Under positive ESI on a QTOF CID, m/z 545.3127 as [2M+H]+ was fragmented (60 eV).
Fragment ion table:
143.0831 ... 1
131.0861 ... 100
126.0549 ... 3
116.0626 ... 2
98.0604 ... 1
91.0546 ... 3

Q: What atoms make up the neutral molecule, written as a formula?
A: C16H20N2O2
Q: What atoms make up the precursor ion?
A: C32H41N4O4+
Q: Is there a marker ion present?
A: 91.0546 = benzyl/tropylium
Q: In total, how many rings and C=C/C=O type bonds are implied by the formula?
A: 8
Q: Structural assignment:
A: CN1CC(C(=O)NCc2ccc3c(c2)CCC3)CC1=O
